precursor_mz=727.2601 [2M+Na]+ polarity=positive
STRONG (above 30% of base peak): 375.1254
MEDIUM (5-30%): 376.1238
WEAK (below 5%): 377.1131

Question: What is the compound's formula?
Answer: C19H20N4OS
Question: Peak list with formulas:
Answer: 375.1254 C19H20N4NaOS+
Question: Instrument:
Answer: Bruker timsTOF Pro 2
Question: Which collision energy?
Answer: 40 eV
Question: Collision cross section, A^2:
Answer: 279.6
